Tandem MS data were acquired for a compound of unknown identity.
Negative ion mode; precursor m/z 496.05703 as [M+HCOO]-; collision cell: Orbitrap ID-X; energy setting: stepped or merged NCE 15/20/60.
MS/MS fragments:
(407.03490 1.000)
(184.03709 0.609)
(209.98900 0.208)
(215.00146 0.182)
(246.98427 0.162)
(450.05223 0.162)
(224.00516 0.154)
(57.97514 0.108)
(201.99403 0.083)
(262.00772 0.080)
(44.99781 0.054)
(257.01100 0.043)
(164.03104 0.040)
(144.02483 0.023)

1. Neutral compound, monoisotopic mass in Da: 451.0594
2. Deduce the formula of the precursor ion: C19H14ClF3N7O2S-
3. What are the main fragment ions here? 450.05223 C18H12ClF3N7S-, 257.01100 C9H4F3N4S-, 224.00516 C9H7ClN3S-
4. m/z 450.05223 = C18H12ClF3N7S-
5. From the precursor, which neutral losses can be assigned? CH2O2 (formic acid from the adduct) to 450.05223
6. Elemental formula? C18H13ClF3N7S
7. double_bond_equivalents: 14
8. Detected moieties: thioether; benzene ring; trifluoromethyl; aryl chloride
9. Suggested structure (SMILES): Cn1c(SCc2nnnn2-c2ccc(C(F)(F)F)cc2)nnc1-c1ccccc1Cl
